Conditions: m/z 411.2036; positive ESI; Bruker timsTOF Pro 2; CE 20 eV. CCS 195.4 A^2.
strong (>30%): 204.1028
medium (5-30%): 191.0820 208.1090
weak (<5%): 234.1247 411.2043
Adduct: [M+H]+
Formula: C22H26N4O4
Fragments: 208.1090 C10H14N3O2+; 204.1028 C12H14NO2+; 191.0820 C10H11N2O2+
Rdbe: 12
Groups: amide, lactam, urea, benzene ring
Name: 2-{4-[({[1-(2-ethyl-3-oxo-3,4-dihydro-2H-1,4-benzoxazin-7-yl)ethyl]carbamoyl}amino)methyl]phenyl}acetamide
Smiles: O=C(NCc1ccc(CC(N)=O)cc1)NC(C)c1ccc2c(c1)OC(CC)C(=O)N2
